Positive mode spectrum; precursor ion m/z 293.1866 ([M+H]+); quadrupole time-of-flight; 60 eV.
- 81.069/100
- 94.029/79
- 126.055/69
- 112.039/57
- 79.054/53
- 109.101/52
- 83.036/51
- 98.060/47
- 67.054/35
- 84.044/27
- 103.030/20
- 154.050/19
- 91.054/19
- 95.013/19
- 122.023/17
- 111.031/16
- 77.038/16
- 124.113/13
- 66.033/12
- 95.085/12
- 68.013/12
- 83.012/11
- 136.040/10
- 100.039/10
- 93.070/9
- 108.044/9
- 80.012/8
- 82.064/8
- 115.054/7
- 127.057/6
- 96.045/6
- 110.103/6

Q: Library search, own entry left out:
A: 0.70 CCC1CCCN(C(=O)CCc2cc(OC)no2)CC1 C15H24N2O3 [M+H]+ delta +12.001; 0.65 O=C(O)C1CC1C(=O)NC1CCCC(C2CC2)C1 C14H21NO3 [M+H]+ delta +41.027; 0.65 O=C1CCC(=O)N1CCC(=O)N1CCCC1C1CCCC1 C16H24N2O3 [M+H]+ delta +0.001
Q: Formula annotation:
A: C16H24N2O3
Q: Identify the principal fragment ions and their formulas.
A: 126.055 C6H8NO2+; 112.039 C5H6NO2+; 109.101 C8H13+; 98.060 C5H8NO+; 94.029 C5H4NO+; 83.036 C4H5NO+; 81.069 C6H9+; 79.054 C6H7+
Q: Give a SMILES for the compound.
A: COc1cc(CCC(=O)N2CC(C)(C)C3CCCC32)on1
